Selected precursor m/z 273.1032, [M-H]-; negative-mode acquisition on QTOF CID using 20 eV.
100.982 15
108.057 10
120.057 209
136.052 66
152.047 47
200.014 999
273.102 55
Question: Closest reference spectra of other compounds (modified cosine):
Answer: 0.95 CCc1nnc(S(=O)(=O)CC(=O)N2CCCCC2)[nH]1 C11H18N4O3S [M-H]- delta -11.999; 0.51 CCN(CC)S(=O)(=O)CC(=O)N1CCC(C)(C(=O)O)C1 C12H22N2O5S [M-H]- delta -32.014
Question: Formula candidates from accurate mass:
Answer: C10H18N4O3S (+1.9 ppm), C12H19ClF4 (-2.4 ppm), C15H15FN2O2 (-4.7 ppm), C12H19ClN2O3 (+7.5 ppm); 25 CHNOPSFCl formulas within 10 ppm
Question: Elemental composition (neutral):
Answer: C10H18N4O3S
Question: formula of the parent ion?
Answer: C10H17N4O3S-
Question: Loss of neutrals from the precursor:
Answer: C4H11N (diethylamine) to 200.014
Question: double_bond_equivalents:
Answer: 4
Question: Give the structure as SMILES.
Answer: CCc1nnc(S(=O)(=O)CC(=O)N(CC)CC)[nH]1
